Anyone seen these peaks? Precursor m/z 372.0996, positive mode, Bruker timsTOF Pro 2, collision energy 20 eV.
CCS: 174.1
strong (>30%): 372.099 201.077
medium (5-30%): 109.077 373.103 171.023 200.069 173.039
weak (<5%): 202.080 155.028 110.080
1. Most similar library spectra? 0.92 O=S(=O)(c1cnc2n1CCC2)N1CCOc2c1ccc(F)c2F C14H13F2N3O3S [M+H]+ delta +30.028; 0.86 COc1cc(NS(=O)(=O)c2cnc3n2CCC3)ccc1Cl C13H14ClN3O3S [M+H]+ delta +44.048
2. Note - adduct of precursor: [M+H]+
3. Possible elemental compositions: C16H16F3N3O2S (+2.1 ppm), C21H13F4NO (-2.7 ppm), C17H15FN5O2P (-6.5 ppm), C16H13F4N3O3 (+8.1 ppm), C14H15F6N3S (+8.7 ppm); 131 CHNOPSFCl formulas within 10 ppm
4. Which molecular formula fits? C16H16F3N3O2S
5. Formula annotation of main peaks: 200.069 C10H9F3N+, 109.077 C6H9N2+
6. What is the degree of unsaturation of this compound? 9
7. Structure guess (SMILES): O=S(=O)(c1cnc2n1CCC2)N1CCCc2c1cccc2C(F)(F)F
